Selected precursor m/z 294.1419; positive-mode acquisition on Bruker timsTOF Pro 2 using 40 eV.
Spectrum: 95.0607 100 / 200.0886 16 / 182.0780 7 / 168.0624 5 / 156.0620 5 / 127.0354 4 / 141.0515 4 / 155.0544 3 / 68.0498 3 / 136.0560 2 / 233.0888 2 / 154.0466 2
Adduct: [M+H]+
Neutral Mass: 293.1340
Precursor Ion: C15H18F2N3O+
Fragments: 200.0886 C10H12F2NO+, 182.0780 C10H10F2N+, 168.0624 C9H8F2N+, 156.0620 C8H8F2N+, 155.0544 C8H7F2N+, 141.0515 C8H7F2+, 127.0354 C7H5F2+, 95.0607 C5H7N2+
Formula: C15H17F2N3O
Rdbe: 8
Groups: tertiary amine, benzene ring, morpholine, pyrazole, aryl fluoride
Smiles: O1CCN(Cc2n[nH]cc2C)CC1c1ccc(F)cc1F
